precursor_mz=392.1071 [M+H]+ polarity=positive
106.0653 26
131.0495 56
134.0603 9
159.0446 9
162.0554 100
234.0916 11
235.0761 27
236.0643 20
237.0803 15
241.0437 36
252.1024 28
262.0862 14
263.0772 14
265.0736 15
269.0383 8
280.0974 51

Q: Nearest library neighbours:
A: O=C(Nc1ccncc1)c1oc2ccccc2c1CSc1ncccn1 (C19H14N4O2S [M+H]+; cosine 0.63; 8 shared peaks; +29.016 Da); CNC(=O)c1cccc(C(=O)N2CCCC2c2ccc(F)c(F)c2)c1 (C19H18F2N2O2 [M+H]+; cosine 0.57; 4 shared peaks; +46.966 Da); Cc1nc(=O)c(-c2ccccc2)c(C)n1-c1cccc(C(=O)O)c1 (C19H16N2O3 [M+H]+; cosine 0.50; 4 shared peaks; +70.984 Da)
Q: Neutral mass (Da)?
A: 391.0991
Q: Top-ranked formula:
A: C21H17N3O3S
Q: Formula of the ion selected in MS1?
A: C21H18N3O3S+
Q: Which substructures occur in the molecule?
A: amide; phenol; thioether; benzene ring; furan; pyrimidine
Q: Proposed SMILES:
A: Cc1ccc(NC(=O)c2oc3ccccc3c2CSc2ncccn2)c(O)c1
Q: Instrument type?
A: Bruker timsTOF Pro 2
Q: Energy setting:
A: 40 eV
Q: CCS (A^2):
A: 194.2
